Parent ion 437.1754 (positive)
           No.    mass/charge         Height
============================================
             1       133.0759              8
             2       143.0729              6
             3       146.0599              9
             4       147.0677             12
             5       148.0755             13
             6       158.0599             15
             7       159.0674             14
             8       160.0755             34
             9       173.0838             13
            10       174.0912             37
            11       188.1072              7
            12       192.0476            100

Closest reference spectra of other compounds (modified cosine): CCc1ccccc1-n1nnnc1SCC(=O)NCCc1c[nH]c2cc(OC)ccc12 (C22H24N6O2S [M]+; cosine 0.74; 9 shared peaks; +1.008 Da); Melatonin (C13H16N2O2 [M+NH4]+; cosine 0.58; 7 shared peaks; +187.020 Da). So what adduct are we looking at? [M+H]+. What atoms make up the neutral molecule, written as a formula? C22H24N6O2S. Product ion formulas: 174.0912 C11H12NO+; 160.0755 C10H10NO+; 158.0599 C10H8NO+. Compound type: Tetrazoles. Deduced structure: COc1ccc2c(CCNC(=O)C(C)Sc3nnnn3-c3cccc(C)c3)c[nH]c2c1. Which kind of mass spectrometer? Orbitrap ID-X. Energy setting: 60% (normalized).
